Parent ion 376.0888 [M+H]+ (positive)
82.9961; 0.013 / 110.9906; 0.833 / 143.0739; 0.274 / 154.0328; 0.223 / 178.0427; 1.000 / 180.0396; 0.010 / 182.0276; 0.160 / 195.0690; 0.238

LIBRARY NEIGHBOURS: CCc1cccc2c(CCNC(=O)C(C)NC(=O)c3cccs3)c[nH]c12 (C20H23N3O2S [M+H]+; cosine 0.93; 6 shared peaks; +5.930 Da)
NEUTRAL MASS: 375.0808
FORMULA: C18H18ClN3O2S
PRECURSOR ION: C18H19ClN3O2S+
FRAGMENTS: 195.0690 C10H12ClN2+, 143.0739 C10H9N+, 110.9906 C5H3OS+
RDBE: 11
SMILES: CC(NC(=O)c1cccs1)C(=O)NCCc1c[nH]c2ccc(Cl)cc12
INSTRUMENT: Bruker timsTOF Pro 2
COLLISION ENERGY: 20/40/60 eV combined
CCS: 258.7
